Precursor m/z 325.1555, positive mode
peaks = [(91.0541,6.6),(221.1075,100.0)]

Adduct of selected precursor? [M+H]+
Which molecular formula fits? C19H20N2O3
Any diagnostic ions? 91.0541 = benzyl/tropylium
So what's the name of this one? Bindarit
Annotated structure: CC(C)(OCc1nn(Cc2ccccc2)c2ccccc12)C(=O)O
Instrument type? Orbitrap ID-X
CE: NCE 15%
